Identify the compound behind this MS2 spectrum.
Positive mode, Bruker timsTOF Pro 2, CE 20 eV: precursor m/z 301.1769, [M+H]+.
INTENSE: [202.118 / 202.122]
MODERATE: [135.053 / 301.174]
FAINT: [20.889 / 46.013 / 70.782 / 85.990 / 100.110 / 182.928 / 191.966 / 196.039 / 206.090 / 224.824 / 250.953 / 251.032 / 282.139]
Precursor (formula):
C15H21N6O+
Candidate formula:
C15H20N6O
Sum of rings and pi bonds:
9
Substructure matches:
amide, aniline nitrogen, benzene ring
Inferred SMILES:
O=C(NCc1nnn[nH]1)c1ccc(N2CCCCCC2)cc1
Record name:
4-(azepan-1-yl)-N-[(1H-1,2,3,4-tetrazol-5-yl)methyl]benzamide
